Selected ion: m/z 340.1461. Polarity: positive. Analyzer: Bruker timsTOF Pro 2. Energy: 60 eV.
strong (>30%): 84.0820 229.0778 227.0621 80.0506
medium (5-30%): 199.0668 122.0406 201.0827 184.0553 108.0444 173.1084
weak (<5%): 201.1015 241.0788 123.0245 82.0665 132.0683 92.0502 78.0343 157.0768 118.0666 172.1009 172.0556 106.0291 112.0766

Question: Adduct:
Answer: [M+H]+
Question: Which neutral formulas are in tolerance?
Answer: C19H18FN3O2 (+1.5 ppm), C9H19F2N9OS (-3.9 ppm), C18H23ClFNO2 (-3.9 ppm); 50 CHNOPSFCl formulas within 10 ppm
Question: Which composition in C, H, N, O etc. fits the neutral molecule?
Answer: C19H18FN3O2
Question: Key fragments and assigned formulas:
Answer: 229.0778 C13H10FN2O+, 227.0621 C13H8FN2O+, 201.1015 C12H13N2O+, 201.0827 C12H10FN2+, 199.0668 C12H8FN2+, 184.0553 C12H7FN+, 108.0444 C6H6NO+, 84.0820 C5H10N+
Question: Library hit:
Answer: N-[2-(4-fluorophenyl)-1,3-benzoxazol-6-yl]piperidine-3-carboxamide
Question: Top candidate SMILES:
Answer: O=C(Nc1ccc2nc(-c3ccc(F)cc3)oc2c1)C1CCCNC1
